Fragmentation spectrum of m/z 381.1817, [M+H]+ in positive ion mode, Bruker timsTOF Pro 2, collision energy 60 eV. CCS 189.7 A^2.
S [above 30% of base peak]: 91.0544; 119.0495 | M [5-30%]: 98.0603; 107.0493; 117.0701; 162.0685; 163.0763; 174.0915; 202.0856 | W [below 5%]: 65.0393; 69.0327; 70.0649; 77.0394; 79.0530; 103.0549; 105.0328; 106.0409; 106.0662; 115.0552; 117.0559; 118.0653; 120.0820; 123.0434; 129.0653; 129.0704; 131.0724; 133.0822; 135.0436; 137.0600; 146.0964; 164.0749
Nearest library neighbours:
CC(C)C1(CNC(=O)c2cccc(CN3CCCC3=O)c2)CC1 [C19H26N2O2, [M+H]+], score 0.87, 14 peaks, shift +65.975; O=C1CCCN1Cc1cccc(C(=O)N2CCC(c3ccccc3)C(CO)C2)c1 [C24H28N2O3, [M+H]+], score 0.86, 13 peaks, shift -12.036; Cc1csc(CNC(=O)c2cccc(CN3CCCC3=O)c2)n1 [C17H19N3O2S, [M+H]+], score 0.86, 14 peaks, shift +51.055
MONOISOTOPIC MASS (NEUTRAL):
380.1736
Provide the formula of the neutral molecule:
C22H24N2O4
What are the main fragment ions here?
202.0856 C12H12NO2+; 174.0915 C11H12NO+; 163.0763 C10H11O2+; 162.0685 C10H10O2+; 119.0495 C8H7O+; 107.0493 C7H7O+; 98.0603 C5H8NO+; 91.0544 C7H7+
Can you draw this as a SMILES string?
O=C(NCCc1ccc2c(c1)OCCO2)c1cccc(CN2CCCC2=O)c1
